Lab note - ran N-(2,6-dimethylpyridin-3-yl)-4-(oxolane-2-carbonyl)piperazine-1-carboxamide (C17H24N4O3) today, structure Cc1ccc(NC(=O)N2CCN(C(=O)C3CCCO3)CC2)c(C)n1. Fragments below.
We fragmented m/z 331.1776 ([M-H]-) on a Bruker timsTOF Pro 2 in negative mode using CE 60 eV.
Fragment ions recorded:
Large, 30-100%: [84.045 [C4H6NO-] / 114.056 [C5H8NO2-] / 121.077 [C7H9N2-]]
Medium, 5-30%: [72.009 [C2H2NO2-] / 96.046 [C5H6NO-] / 98.060 [C5H8NO-] / 110.061 [C6H8NO-] / 111.056 [C5H7N2O-] / 120.057 [C6H6N3-] / 141.066 [C6H9N2O2-] / 147.057 [C8H7N2O-] / 155.082 [C7H11N2O2-] / 183.115 [C9H15N2O2-]]
Small, 0-5%: [83.062 [C4H7N2-] / 85.076 [C4H9N2-] / 86.022 / 108.045 [C6H6NO-] / 113.072 [C5H9N2O-] / 128.074 / 135.055 [C7H7N2O-]]
